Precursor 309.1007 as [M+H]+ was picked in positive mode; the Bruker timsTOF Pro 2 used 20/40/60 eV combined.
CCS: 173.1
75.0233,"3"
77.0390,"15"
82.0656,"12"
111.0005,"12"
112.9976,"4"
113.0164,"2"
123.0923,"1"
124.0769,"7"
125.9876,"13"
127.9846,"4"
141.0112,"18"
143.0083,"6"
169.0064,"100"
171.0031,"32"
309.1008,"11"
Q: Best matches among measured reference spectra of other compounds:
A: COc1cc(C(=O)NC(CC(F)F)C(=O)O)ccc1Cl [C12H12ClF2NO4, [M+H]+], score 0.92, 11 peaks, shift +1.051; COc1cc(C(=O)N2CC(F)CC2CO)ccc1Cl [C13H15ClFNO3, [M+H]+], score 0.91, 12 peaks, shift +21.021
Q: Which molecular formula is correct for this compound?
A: C15H17ClN2O3
Q: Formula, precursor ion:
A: C15H18ClN2O3+
Q: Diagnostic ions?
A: 77.0390 = phenyl
Q: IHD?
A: 8
Q: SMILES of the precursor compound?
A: COc1cc(C(=O)NCCc2c(C)noc2C)ccc1Cl
Q: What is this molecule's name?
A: 4-chloro-N-[2-(3,5-dimethyl-1,2-oxazol-4-yl)ethyl]-3-methoxybenzamide
